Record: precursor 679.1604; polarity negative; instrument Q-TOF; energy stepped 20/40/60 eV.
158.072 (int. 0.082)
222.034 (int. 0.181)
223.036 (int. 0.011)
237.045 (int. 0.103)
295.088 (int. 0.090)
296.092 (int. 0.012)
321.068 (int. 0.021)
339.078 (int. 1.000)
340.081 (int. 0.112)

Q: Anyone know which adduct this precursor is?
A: [2M-H]-
Q: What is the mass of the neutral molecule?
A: 340.0841
Q: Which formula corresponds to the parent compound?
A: C13H16N4O5S
Q: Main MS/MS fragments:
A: 237.045 C9H9N4O2S-; 222.034 C9H8N3O2S-
Q: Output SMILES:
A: Cc1c(S(=O)(=O)NC(CCO)C(=O)O)cnn1-c1ccccn1
